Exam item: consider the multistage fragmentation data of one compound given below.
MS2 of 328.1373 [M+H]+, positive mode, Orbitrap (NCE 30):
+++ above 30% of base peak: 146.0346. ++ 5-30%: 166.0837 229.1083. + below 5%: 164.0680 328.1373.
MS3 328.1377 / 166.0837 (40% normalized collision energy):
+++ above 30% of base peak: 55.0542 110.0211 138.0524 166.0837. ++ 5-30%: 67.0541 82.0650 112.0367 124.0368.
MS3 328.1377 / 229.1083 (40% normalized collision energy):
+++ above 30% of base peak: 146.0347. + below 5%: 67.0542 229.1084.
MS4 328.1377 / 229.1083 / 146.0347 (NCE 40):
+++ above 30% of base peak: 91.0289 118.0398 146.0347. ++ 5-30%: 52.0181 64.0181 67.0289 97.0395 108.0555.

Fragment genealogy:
C14H17F3N5O+, minus C7H6N4O gives C7H11F3N+
C14H17F3N5O+, minus C2H4F3N gives C12H13N4O+, minus C5H9N gives C7H4N3O+
Chemical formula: C14H16F3N5O. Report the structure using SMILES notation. O=C(NC1CCN(CC(F)(F)F)CC1)c1cnn2ccncc12.
